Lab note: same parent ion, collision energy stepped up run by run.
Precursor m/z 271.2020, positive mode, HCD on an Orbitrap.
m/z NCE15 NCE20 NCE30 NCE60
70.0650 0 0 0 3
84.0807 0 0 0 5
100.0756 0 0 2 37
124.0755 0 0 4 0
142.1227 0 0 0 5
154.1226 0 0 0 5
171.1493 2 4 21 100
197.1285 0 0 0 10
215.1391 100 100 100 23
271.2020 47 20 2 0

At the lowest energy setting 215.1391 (C10H19N2O3+) is the base peak; at the highest, 171.1493 (C9H19N2O+) is.
Adduct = [M+H]+
Fragments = 215.1391 C10H19N2O3+, 171.1493 C9H19N2O+, 100.0756 C5H10NO+
Formula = C14H26N2O3
Smiles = CC(C)(C)OC(=O)N1CC(CCN2CCOCC2)C1
